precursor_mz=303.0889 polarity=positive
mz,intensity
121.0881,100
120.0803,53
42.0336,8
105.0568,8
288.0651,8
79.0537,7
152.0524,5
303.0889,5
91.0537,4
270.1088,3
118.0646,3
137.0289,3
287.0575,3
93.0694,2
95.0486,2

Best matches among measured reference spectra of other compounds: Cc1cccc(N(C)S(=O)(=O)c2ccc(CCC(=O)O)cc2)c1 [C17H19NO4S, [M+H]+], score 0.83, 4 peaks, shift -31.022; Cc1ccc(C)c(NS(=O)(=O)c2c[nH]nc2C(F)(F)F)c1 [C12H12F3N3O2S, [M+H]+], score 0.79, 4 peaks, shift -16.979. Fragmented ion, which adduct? [M+H]+. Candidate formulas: C13H19Cl2F3 (+0.1 ppm), C8H19ClN4O4S (+0.2 ppm), C12H13F3N4S (+1.1 ppm), C16H15ClN2O2 (-1.9 ppm); 26 CHNOPSFCl formulas within 5 ppm. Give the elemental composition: C12H13F3N4S. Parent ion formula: C12H14F3N4S+. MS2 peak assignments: 288.0651 C11H11F3N4S+; 120.0803 C8H10N+; 118.0646 C8H8N+; 91.0537 C7H7+; 79.0537 C6H7+; 42.0336 C2H4N+. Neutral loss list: CH3 (a methyl radical) to 288.0651. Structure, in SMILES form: CN(C)c1cccc(-n2c(C(F)(F)F)nn(C)c2=S)c1. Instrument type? Orbitrap ID-X. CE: NCE 45.
